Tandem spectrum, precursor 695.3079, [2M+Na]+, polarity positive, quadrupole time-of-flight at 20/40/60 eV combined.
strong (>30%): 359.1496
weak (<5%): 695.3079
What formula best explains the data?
C19H20N4O2
